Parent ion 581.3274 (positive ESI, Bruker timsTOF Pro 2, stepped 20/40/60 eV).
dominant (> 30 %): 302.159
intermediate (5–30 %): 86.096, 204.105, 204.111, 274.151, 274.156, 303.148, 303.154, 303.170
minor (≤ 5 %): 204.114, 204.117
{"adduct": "[2M+Na]+", "formula": "C13H21N5O2", "fragments": "302.159 C13H21N5NaO2+, 86.096 C5H12N+", "smiles": "O=C(CC1(O)CCC1)N1CCCCC1Cc1nn[nH]n1"}
